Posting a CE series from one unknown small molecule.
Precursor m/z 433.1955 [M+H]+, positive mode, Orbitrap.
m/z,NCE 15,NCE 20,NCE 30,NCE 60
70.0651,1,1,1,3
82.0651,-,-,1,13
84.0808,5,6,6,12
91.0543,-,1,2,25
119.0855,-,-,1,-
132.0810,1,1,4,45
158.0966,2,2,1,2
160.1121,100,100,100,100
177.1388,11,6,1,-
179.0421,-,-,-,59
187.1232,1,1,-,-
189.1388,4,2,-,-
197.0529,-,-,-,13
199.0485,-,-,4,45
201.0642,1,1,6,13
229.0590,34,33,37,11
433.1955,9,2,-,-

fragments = 177.1388 C11H17N2+; 160.1121 C11H14N+; 132.0810 C9H10N+; 91.0543 C7H7+; 84.0808 C5H10N+; 82.0651 C5H8N+
formula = C21H23F3N6O
smiles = COc1ccc(-n2nnnc2C(F)(F)F)cc1CNC1CCCNC1c1ccccc1
name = Vofopitant
